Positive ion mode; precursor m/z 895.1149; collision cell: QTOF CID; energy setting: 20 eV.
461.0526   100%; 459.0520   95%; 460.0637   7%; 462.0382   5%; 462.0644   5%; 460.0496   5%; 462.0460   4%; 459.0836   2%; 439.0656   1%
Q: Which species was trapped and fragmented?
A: [2M+Na]+
Q: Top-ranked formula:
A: C19H21BrN2O5
Q: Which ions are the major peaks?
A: 459.0520 C19H21BrN2NaO5+
